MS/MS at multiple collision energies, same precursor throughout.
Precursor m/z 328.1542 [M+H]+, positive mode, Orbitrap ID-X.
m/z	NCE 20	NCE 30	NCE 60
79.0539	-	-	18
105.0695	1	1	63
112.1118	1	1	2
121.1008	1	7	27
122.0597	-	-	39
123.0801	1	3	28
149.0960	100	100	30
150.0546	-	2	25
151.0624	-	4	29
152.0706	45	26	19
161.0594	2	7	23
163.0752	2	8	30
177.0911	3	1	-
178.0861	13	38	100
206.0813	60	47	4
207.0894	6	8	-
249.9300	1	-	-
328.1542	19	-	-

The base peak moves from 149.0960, C10H13O+, at the lowest energy to 178.0861, C10H12NO2+, at the highest.
fragments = 206.0813 C11H12NO3+, 178.0861 C10H12NO2+, 163.0752 C10H11O2+, 161.0594 C10H9O2+, 152.0706 C8H10NO2+, 151.0624 C8H9NO2+, 150.0546 C8H8NO2+, 149.0960 C10H13O+
formula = C19H21NO4
name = N-(2,3-dihydro-1,4-benzodioxin-6-yl)-2-(3,5-dimethylphenoxy)propanamide
smiles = Cc1cc(C)cc(OC(C)C(=O)Nc2ccc3c(c2)OCCO3)c1
